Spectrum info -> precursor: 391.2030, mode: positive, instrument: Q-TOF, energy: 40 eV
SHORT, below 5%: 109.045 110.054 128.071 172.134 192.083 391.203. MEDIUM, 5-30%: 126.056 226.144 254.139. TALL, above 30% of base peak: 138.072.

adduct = [M+H]+
formula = C21H27FN2O4
groups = amide, lactam, benzene ring, aryl fluoride
smiles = Cc1ccc(N2CC(C(=O)N3CCOCC4(CCOCC4)C3)CC2=O)cc1F
